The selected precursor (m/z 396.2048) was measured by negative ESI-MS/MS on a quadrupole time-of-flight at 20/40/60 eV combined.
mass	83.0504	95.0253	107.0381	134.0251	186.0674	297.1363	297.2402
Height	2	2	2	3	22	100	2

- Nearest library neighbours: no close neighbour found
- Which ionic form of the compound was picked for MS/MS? [M-H]-
- Possible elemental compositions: C21H27N5O3 (+1.7 ppm), C17H31F3N3O2P (+3.7 ppm), C18H33F2NO4S (+5.6 ppm), C18H31N5O3S (-6.8 ppm); 55 CHNOPSFCl formulas within 10 ppm
- Proposed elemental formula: C21H27N5O3
- Peak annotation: 297.1363 C16H17N4O2-, 186.0674 C10H8N3O-
- Product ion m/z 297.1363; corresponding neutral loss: C5H9NO
- What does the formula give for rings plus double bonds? 11
- Best-matching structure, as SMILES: CC(C)CNC(=O)N1CCCC(C(=O)Nc2ccc(Oc3ncccn3)cc2)C1
